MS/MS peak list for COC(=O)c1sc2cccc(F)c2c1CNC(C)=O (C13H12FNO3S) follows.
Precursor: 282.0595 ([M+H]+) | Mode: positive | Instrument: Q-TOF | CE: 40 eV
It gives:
193.013 100
165.018 33
223.023 17
208.023 11
195.016 9
178.997 6
152.010 4
180.003 4
145.011 3
153.017 3
CCS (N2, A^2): 154.2
